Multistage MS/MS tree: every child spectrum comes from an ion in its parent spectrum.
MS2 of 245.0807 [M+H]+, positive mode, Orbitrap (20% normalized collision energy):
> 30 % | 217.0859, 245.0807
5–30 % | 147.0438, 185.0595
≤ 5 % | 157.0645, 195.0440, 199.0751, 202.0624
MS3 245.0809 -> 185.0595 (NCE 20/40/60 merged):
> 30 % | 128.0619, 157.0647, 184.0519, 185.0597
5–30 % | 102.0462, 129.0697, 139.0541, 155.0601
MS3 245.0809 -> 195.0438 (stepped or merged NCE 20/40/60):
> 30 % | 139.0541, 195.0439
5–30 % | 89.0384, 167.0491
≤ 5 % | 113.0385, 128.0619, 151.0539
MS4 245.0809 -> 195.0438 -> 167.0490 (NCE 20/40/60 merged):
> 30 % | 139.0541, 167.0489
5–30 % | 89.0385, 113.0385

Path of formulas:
C14H13O4+ -(C2H4O2)-> C12H9O2+
C14H13O4+ -(CH6O2)-> C13H7O2+ -(CO)-> C12H7O+
FORMULA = C14H12O4
NP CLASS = Shikimates and Phenylpropanoids > Styrylpyrones
SMILES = COc1cc(C=Cc2ccc(O)cc2)oc(=O)c1
NAME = 6-[2-(4-Hydroxyphenyl)ethenyl]-4-methoxypyran-2-one
MAIN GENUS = Alpinia
